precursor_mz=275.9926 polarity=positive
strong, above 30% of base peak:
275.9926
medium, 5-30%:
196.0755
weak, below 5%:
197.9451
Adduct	[M+H]+
Formula	C13H9NOSe
Fragments	197.9451 C7H4NOSe+
Groups	benzene ring
Smiles	O=c1c2ccccc2[se]n1-c1ccccc1
Name	ebselen
Instrument	Orbitrap ID-X
Collision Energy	20% (normalized)
